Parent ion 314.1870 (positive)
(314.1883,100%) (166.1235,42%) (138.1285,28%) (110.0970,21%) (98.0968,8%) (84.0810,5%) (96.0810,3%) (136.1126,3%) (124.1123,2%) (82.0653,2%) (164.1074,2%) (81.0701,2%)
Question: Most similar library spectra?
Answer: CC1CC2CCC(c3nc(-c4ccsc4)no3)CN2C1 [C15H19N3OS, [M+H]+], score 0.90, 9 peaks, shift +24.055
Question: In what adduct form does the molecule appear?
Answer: [M+H]+
Question: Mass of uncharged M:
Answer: 313.1790
Question: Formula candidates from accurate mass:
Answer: C18H23N3O2 (+2.2 ppm), C16H28NO3P (-3.1 ppm), C15H27N3O2S (-8.5 ppm), C13H21F2N7 (-9.3 ppm); 25 CHNOPSFCl formulas within 10 ppm
Question: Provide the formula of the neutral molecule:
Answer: C18H23N3O2
Question: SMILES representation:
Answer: o1nc(-c2ccccc2OC)nc1C1CCC2CC(C)CN2C1
Question: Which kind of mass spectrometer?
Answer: Bruker timsTOF Pro 2
Question: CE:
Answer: stepped 20/40/60 eV
Question: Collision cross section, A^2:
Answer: 185.2
